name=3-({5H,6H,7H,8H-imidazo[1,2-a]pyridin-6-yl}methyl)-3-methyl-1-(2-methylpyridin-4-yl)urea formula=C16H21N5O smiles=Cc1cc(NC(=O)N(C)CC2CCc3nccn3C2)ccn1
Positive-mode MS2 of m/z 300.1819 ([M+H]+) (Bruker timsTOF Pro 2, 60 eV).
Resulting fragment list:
mass_to_charge=80.049; y=34; annotation=C5H6N+
mass_to_charge=81.045; y=31; annotation=C4H5N2+
mass_to_charge=92.050; y=24; annotation=C6H6N+
mass_to_charge=106.053; y=24; annotation=C6H6N2+
mass_to_charge=107.060; y=37; annotation=C6H7N2+
mass_to_charge=119.024; y=77; annotation=C6H3N2O+
mass_to_charge=119.061; y=39; annotation=C7H7N2+
mass_to_charge=120.069; y=27; annotation=C7H8N2+
mass_to_charge=121.076; y=95; annotation=C7H9N2+
mass_to_charge=133.077; y=62; annotation=C8H9N2+
mass_to_charge=134.047; y=44
mass_to_charge=135.056; y=999; annotation=C7H7N2O+
mass_to_charge=135.092; y=32; annotation=C8H11N2+
CCS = 168.8
